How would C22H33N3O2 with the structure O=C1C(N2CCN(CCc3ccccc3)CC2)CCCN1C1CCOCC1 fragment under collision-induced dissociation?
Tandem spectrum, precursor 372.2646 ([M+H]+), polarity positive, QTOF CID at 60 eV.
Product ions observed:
70.0657,19 "C4H8N+"
77.0389,7 "C6H5+"
79.0547,9 "C6H7+"
84.0812,12 "C5H10N+"
97.0765,25 "C5H9N2+"
99.0921,12 "C5H11N2+"
103.0546,8 "C8H7+"
105.0703,100 "C8H9+"
110.0970,43 "C7H12N+"
154.1235,30 "C9H16NO+"
160.1122,13 "C11H14N+"
243.1859,7 "C16H23N2+"
